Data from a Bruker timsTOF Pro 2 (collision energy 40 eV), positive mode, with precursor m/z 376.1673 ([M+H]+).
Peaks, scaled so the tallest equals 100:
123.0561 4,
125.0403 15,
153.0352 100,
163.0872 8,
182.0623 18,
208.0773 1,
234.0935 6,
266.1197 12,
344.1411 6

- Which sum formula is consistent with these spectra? C19H22FN3O4
- Any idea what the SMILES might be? COC1(c2nc(C3CC3)no2)CCN(Cc2ccc(C(=O)O)cc2F)CC1
